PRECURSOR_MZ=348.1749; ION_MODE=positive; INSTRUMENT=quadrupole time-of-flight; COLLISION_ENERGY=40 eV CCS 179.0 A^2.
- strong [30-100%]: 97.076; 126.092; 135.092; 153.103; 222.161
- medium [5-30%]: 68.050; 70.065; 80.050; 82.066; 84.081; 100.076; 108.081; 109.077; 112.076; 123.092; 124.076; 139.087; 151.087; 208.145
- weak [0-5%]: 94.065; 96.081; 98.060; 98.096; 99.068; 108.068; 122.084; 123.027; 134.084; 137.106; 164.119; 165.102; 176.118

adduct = [M+H]+
precursor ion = C18H26N3O2S+
formula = C18H25N3O2S
rdbe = 8
groups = tertiary amine; benzene ring; morpholine; pyrazole
smiles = Cc1cc(C)n(CC2CN(CCS(=O)c3ccccc3)CCO2)n1
